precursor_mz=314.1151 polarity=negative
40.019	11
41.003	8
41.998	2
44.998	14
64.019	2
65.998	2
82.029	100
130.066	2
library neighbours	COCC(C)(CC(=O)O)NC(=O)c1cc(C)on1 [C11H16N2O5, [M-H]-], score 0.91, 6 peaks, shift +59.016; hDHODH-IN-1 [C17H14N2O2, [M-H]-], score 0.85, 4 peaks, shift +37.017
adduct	[M+HCOO]-
candidate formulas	C7H17ClFN7O (+0.7 ppm), C15H15N3O2 (+1.7 ppm), C12H16FN3O3 (-2.5 ppm), C7H19N5O4S (+4.2 ppm), C10H16ClN7 (+4.9 ppm); 10 CHNOPSFCl formulas within 5 ppm
formula	C15H15N3O2
precursor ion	C16H16N3O4-
fragments	82.029 C4H4NO-; 41.003 C2HO-; 40.019 C2H2N-
rdbe	10
smiles	Cc1ccc2[nH]c(C(=O)NCc3cc(C)on3)cc2c1
instrument	Orbitrap ID-X
collision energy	NCE 60
